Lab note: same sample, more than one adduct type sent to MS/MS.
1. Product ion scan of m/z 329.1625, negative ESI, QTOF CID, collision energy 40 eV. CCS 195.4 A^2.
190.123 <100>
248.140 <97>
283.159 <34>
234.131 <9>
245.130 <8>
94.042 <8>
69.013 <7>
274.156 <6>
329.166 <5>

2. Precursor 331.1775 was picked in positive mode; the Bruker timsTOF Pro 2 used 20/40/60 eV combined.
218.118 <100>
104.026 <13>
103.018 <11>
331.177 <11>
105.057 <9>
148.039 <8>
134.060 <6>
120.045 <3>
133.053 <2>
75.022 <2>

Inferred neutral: 330.1698 from 329.1625 as [M-H]-; 330.1702 from 331.1775 as [M+H]+
formula: C17H22N4O3
fragments: from the [M+H]+ precursor, 218.118 C13H16NO2+, 148.039 C8H6NO2+, 105.057 C7H7N+, 104.026 C5H2N3+, 103.018 C7H3O+
smiles: C(=O)(NCCc1ncon1)c1ccc(C(=O)NCC(C)(C)C)cc1
name: N1-(2,2-dimethylpropyl)-N4-[2-(1,2,4-oxadiazol-3-yl)ethyl]benzene-1,4-dicarboxamide
